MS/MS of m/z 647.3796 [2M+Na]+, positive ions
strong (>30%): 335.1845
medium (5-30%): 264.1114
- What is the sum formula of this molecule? C18H24N4O
- In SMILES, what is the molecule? O=C(NCc1nccn1CCCc1ccccc1)N1CCCC1
- Instrument: Bruker timsTOF Pro 2
- Energy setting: 40 eV
- Collision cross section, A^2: 265.6
